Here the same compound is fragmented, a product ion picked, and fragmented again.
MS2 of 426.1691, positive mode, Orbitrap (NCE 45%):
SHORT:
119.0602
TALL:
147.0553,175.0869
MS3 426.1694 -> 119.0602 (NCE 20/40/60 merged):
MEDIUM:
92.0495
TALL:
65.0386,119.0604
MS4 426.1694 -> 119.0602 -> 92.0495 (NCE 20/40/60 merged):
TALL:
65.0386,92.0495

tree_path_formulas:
C22H25ClN5O2+ -(C15H18ClN3O2)-> C7H7N2+ -(CHN)-> C6H6N+
Adduct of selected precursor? [M+H]+. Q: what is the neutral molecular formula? C22H24ClN5O2. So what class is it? Organoheterocyclic compounds > Benzimidazoles. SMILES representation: O=c1[nH]c2ccccc2n1CCCN1CCC(n2c(=O)[nH]c3cc(Cl)ccc32)CC1. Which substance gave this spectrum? domperidone.
